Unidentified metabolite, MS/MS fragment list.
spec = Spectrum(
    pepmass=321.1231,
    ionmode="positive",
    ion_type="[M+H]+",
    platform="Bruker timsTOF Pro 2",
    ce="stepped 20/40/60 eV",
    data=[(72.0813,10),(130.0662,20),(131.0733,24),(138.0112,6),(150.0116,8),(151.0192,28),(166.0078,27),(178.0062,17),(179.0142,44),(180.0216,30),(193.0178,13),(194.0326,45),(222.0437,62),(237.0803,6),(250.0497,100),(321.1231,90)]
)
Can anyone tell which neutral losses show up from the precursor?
C4H9N (pyrrolidine) to 250.0497
Formula:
C14H17ClN6O
Notes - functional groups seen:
amide; aniline nitrogen; benzene ring; pyrrolidine; aryl chloride
Structure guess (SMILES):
Cn1nnc(CNc2ccc(Cl)cc2C(=O)N2CCCC2)n1
